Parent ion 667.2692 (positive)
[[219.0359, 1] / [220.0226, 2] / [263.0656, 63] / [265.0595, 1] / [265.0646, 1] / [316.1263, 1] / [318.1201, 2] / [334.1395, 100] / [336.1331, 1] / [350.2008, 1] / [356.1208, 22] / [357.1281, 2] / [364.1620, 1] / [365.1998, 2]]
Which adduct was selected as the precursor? [2M+H]+
So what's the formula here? C17H20FN3OS
Which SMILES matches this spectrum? CC1(C)CN(C(=O)c2csc(Cc3cccc(F)c3)n2)CCN1
MS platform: Bruker timsTOF Pro 2
CE: stepped 20/40/60 eV
CCS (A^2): 250.4
